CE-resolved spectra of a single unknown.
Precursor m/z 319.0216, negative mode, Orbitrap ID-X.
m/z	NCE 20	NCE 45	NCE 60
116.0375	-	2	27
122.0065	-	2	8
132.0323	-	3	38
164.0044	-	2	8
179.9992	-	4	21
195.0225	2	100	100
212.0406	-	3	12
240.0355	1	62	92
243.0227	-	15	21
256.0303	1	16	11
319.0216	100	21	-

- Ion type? [M-H]-
- Base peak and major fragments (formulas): 240.0355 C13H8N2OS-
- What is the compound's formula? C14H12N2O3S2
- Propose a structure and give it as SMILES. CS(=O)(=O)c1ccc(Nc2nc(-c3ccoc3)cs2)cc1
